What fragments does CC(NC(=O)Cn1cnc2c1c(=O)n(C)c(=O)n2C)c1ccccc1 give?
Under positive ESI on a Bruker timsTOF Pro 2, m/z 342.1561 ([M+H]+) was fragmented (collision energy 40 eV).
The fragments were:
# LOW ABUNDANCE (up to 5%)
77.0390 [C6H5+]	91.0545 [C7H7+]	153.0779 [C6H9N4O+]
# LESS ABUNDANT (5 to 30%)
79.0548 [C6H7+]	103.0549 [C8H7+]	117.0698	124.0511	181.0729 [C7H9N4O2+]	193.0727 [C8H9N4O2+]	238.0934 [C9H12N5O3+]
# ABUNDANT (over 30%)
105.0702 [C8H9+]
Ion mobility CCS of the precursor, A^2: 181.3
